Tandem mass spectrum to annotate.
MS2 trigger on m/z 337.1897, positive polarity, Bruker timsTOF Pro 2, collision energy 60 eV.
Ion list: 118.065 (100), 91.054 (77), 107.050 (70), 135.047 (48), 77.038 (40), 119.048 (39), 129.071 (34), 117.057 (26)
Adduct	[M+H]+
Formula	C21H24N2O2
Rdbe	11
Smiles	O=C(OC1CCc2cccnc21)c1ccc(CN2CCCCC2)cc1
Name	5H,6H,7H-cyclopenta[b]pyridin-7-yl 4-[(piperidin-1-yl)methyl]benzoate
